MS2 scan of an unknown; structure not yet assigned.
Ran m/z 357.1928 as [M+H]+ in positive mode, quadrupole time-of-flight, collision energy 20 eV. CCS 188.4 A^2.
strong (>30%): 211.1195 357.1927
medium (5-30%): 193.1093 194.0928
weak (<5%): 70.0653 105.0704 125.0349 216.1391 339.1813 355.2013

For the [M+H]+ case the neutral comes to 357.1928 - 1.0073 = 356.1855 Da.
Accurate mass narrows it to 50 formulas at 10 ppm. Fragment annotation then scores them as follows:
C12H24N10OS 0.0 ppm, 99%
C16H25FN4O4 -1.3 ppm, 99%
C19H24N4O3 +1.9 ppm, 99%
C17H29N2O4P -2.7 ppm, 99%
C14H25ClN8O +4.3 ppm, 99%
Result: C19H24N4O3 (+1.9 ppm, RDBE 10). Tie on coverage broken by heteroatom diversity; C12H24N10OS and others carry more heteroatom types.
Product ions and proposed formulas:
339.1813 C19H23N4O2+, loss of water (H2O)
211.1195 C9H15N4O2+, loss of C10H10O
194.0928 C9H12N3O2+, loss of C10H13NO
193.1093 C9H13N4O+, loss of C10H12O2
125.0349 C5H5N2O2+, loss of C14H20N2O
Substructures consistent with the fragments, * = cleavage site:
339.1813 *c1cc(C(=O)NC2CC(NC(=O)CC(C)c3ccccc3)C2)nn1C
211.1195 *NC1CC(NC(=O)c2cc(O)n(C)n2)C1
194.0928 *C1CC(NC(=O)c2cc(O)n(C)n2)C1
193.1093 *NC1CC(NC(=O)c2cc(*)n(C)n2)C1
Compound: 5-hydroxy-1-methyl-N-[(1s,3s)-3-(3-phenylbutanamido)cyclobutyl]-1H-pyrazole-3-carboxamide. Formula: C19H24N4O3. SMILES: CC(CC(=O)NC1CC(NC(=O)c2cc(O)n(C)n2)C1)c1ccccc1.
